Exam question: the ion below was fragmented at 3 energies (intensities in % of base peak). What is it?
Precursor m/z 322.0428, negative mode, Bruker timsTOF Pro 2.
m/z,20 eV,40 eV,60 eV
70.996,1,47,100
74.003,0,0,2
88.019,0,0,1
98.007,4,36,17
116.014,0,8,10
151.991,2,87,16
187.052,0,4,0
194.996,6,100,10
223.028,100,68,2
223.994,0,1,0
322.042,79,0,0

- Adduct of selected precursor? [M-H]-
- Key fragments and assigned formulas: 223.028 C10H8ClN2O2-, 194.996 C8H4ClN2O2-, 151.991 C7H3ClNO-, 98.007 C4H4NS-
- Write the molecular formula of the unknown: C14H14ClN3O2S
- Suggested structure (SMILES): CCNC(=O)c1cc(Cl)ccc1NC(=O)c1scnc1C
